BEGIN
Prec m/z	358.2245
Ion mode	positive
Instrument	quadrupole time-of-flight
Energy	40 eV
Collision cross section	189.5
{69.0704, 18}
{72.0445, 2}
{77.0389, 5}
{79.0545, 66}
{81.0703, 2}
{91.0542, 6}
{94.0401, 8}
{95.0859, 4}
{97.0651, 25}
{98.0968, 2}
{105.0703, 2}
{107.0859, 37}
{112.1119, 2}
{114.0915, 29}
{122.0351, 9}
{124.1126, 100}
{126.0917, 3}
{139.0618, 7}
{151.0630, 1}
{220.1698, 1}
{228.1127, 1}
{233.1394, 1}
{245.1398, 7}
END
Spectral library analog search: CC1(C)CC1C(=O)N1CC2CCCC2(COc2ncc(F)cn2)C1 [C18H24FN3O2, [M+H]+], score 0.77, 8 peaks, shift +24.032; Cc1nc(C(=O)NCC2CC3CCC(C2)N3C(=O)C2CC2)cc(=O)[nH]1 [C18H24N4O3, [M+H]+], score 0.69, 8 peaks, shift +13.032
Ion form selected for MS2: [M+H]+
Enter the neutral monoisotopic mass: 357.2165
Possible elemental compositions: C16H28FN5O3 (-1.1 ppm), C11H29ClFN9O (+1.3 ppm), C19H27N5O2 (+2.1 ppm), C15H33ClFN3O3 (-6.2 ppm), C13H32ClN5O4 (+8.2 ppm); 29 CHNOPSFCl formulas within 10 ppm
What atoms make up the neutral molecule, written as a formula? C19H27N5O2
Assign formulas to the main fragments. 124.1126 C8H14N+, 114.0915 C6H12NO+, 107.0859 C8H11+, 97.0651 C6H9O+, 79.0545 C6H7+
Putative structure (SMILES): O=C(NC1CCN(C(=O)C2CC(C)C2)C12CCCC2)c1nccnc1N
